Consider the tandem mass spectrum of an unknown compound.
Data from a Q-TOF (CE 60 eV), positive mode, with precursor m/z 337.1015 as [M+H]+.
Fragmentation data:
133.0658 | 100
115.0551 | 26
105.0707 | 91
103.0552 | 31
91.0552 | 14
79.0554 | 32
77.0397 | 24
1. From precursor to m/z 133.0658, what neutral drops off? C10H8N2OS
2. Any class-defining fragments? 91.0552 = benzyl/tropylium; 77.0397 = phenyl
3. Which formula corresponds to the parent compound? C19H16N2O2S
4. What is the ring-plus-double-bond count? 13
5. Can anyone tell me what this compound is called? N-(4-phenyl-1,3-thiazol-2-yl)-3,4-dihydro-1H-2-benzopyran-1-carboxamide
6. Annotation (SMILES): c1sc(NC(=O)C2OCCc3ccccc32)nc1-c1ccccc1
